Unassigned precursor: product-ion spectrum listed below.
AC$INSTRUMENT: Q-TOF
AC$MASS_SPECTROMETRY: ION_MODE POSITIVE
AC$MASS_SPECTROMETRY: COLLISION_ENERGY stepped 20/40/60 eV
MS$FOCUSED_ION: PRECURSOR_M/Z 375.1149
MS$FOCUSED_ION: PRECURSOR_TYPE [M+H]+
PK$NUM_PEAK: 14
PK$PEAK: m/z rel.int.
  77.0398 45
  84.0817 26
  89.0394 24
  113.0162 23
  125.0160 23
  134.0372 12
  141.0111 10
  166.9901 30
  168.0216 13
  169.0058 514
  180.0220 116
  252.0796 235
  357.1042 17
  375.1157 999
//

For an [M+H]+ ion, the uncharged species has mass 375.1149 - 1.0073 = 374.1076 Da.
Formula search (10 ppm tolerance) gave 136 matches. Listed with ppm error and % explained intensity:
C9H14F4N8O4 +0.6 ppm, 100%
C15H15FN8OS +0.7 ppm, 100%
C14H22N4O4S2 -1.7 ppm, 100%
C16H23ClN2O4S +2.5 ppm, 100%
Both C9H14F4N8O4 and C16H23ClN2O4S rationalize the MS/MS pattern to the same extent, and the correct formula is C16H23ClN2O4S (+2.5 ppm, RDBE 6).
Consistent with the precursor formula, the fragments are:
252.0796 C13H15ClNO2+, loss of C3H9NO2S
180.0220 C9H7ClNO+, loss of C7H17NO3S
169.0058 C8H6ClO2+, loss of C8H18N2O2S
77.0398 C6H5+, loss of C10H19ClN2O4S; phenyl
Portions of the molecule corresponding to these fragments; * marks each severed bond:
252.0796 *C1CCN(Cc2c(Cl)cccc2C(=O)O)CC1
169.0058 *Cc1c(Cl)cccc1C(=O)O
Pretty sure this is CCCS(=O)(=O)NC1CCN(Cc2c(Cl)cccc2C(=O)O)CC1 - formula checks out as C16H23ClN2O4S.
